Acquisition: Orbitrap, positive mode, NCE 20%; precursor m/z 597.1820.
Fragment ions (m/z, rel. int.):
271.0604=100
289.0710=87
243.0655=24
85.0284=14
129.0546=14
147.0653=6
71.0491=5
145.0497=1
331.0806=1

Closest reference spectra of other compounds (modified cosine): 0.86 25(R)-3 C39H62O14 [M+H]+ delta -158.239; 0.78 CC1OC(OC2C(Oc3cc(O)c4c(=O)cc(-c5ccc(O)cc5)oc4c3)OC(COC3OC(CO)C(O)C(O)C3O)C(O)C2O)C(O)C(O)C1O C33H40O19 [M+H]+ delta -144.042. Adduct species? [M+H]+. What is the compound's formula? C27H32O15. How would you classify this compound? Phenylpropanoids and polyketides > Flavonoids > Flavonoid glycosides. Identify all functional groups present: ketone, phenol, alcohol, glycoside, benzene ring. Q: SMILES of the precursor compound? CC1OC(OCC2OC(Oc3cc(O)cc4c3C(=O)C(O)(Cc3ccc(O)cc3)O4)C(O)C(O)C2O)C(O)C(O)C1O.
